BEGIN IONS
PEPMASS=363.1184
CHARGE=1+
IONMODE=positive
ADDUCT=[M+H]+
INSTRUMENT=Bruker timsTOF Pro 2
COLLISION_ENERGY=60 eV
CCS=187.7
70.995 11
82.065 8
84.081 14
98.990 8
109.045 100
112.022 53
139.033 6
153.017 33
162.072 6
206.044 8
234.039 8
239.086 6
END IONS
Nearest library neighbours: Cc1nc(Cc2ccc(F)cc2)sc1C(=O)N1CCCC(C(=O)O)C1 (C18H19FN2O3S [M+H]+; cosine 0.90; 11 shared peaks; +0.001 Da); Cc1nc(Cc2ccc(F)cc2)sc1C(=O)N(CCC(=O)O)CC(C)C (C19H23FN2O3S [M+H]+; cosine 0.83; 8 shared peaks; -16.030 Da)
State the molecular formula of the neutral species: C18H19FN2O3S
Which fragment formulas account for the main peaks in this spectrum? 206.044 C11H9FNS+; 112.022 C5H6NS+; 109.045 C7H6F+; 84.081 C5H10N+; 82.065 C5H8N+
Double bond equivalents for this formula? 10
Functional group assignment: carboxylic acid; amide; benzene ring; pyrrolidine; thiazole; aryl fluoride
Annotated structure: Cc1nc(Cc2ccc(F)cc2)sc1C(=O)N1CCC(C)(C(=O)O)C1
Give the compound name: 1-{2-[(4-fluorophenyl)methyl]-4-methyl-1,3-thiazole-5-carbonyl}-3-methylpyrrolidine-3-carboxylic acid
